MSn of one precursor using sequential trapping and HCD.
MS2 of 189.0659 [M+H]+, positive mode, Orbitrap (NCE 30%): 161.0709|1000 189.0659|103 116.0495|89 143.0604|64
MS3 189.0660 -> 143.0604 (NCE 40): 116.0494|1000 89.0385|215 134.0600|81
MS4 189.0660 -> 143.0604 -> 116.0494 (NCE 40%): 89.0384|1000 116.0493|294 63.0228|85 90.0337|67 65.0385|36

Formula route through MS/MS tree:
C10H9N2O2+ -(CH2O2)-> C9H7N2+ -(CHN)-> C8H6N+
{"formula": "C10H8N2O2", "smiles": "Nc1cc(C(=O)O)nc2ccccc12"}
